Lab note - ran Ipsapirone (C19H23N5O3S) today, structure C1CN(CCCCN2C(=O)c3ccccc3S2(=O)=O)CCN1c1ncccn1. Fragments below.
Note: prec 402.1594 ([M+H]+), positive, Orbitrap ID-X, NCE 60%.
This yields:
mz_values: [122.0711, 196.0063, 184.0064, 148.0869, 150.1026, 95.0602, 80.0493, 168.9955, 98.0963, 238.0534, 281.0959]
intensity_values: [1000, 265, 152, 151, 74, 57, 48, 45, 38, 27, 23]
label: ["C6H8N3+", "C8H6NO3S+", "C7H6NO3S+", "C8H10N3+", "C8H12N3+", "C5H7N2+", "C5H6N+", "C7H5O3S+", "C6H12N+", "C11H12NO3S+", "C13H17N2O3S+"]
